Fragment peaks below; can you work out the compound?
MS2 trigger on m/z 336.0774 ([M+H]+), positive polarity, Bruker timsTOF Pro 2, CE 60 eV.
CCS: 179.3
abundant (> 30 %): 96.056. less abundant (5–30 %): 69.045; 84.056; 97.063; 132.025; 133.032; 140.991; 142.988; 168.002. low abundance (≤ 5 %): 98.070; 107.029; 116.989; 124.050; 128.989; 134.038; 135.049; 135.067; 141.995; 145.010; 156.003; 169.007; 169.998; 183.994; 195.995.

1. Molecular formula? C13H11ClFN7O
2. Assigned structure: Cn1ncnc1CNC(=O)c1cn(-c2cccc(Cl)c2F)nn1
